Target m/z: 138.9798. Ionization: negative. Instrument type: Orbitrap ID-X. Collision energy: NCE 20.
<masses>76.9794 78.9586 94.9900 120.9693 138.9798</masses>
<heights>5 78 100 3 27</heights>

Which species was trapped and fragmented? [M-H]-. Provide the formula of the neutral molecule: C2H5O5P. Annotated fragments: 120.9693 C2H2O4P-, 94.9900 CH4O3P-, 78.9586 O3P-, 76.9794 CH2O2P-. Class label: Organic phosphonic acids and derivatives / Organic phosphonic acids. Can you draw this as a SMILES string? O=C(O)CP(=O)(O)O. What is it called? Phosphonoacetic acid.
